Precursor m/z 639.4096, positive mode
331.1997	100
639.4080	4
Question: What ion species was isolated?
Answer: [2M+Na]+
Question: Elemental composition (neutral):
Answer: C17H28N2O3
Question: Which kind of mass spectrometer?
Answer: Bruker timsTOF Pro 2
Question: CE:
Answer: 20 eV
Question: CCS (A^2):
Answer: 250.1
